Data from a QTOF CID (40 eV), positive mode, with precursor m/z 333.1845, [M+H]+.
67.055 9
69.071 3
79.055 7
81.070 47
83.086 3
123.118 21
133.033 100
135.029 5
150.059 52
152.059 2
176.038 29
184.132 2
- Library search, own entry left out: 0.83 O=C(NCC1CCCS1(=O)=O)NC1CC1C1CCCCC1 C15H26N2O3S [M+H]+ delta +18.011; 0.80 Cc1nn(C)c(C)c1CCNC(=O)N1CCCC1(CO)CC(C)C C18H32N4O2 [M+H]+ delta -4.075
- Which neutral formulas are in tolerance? C15H28N2O4S (+0.7 ppm), C18H27F3S (-4.0 ppm), C11H21F5N6 (+7.3 ppm), C15H25FN2O5 (+7.4 ppm); 32 CHNOPSFCl formulas within 10 ppm
- Best-fit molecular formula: C15H28N2O4S
- Major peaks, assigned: 150.059 C5H12NO2S+; 133.033 C5H9O2S+; 81.070 C6H9+
- Rings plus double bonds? 3
- SMILES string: C(O)C(C)(NC(=O)NCC1CCS(=O)(=O)C1)C1CCCCC1
